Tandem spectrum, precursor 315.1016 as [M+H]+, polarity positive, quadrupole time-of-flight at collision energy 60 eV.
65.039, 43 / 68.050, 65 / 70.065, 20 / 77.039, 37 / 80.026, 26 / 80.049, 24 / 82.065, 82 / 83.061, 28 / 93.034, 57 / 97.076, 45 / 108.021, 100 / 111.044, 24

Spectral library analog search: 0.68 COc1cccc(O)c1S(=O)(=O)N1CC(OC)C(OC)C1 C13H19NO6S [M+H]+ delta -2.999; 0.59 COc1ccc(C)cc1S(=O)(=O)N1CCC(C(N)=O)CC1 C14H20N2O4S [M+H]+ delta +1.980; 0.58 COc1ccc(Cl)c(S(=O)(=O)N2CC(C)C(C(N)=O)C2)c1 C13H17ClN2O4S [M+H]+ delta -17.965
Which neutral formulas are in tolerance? C13H15F5O3 (+0.6 ppm), C10H19FN2O6S (-1.5 ppm), C13H18N2O5S (+2.2 ppm); 62 CHNOPSFCl formulas within 10 ppm
Composition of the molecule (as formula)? C13H18N2O5S
Which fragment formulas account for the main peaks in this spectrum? 108.021 C6H4O2+; 82.065 C5H8N+; 68.050 C4H6N+
Give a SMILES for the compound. COc1cccc(O)c1S(=O)(=O)N1CC(NC2COC2)C1
